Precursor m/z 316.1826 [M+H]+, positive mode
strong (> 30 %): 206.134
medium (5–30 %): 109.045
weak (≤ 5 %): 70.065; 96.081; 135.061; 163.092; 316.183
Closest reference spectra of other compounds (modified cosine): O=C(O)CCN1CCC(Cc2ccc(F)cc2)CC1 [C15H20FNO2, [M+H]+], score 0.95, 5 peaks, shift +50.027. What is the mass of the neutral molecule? 315.1747. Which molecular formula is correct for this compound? C18H22FN3O. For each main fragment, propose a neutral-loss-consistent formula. 206.134 C13H17FN+; 109.045 C7H6F+; 96.081 C6H10N+; 70.065 C4H8N+. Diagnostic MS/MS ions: 109.045 = fluorobenzyl. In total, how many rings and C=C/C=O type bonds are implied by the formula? 9. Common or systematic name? 1-[(5-cyclopropyl-1,3,4-oxadiazol-2-yl)methyl]-4-[(4-fluorophenyl)methyl]piperidine. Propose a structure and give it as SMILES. Fc1ccc(CC2CCN(Cc3nnc(C4CC4)o3)CC2)cc1. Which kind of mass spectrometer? Bruker timsTOF Pro 2. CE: stepped 20/40/60 eV. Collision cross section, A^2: 184.8.
